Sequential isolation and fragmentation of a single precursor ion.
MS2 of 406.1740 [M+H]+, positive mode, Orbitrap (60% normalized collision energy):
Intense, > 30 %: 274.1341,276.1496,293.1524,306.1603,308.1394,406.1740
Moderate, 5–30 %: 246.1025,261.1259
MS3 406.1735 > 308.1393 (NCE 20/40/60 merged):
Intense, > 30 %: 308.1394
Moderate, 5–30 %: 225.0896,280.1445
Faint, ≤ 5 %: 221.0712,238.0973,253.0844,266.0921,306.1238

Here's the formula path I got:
C21H23F3N3O2+ -(C3H5F3)-> C18H18N3O2+
Candidate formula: C21H22F3N3O2. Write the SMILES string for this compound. c12nc(N)c(C#N)c(-c3ccc(OC)c(COCC(F)(F)F)c3)c1CCCCC2.
